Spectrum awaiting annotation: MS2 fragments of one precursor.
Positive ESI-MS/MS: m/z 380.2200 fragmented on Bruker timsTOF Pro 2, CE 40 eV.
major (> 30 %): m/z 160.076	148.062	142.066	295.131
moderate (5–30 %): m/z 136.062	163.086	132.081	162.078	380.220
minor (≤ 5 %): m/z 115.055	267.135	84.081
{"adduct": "[M+H]+", "neutral_losses": "C5H11N (piperidine) to 295.131", "formula": "C20H25N7O", "smiles": "CC(C(=O)Nc1cccc(CN2CCCCC2)c1)n1cnc2c(N)ncnc21"}
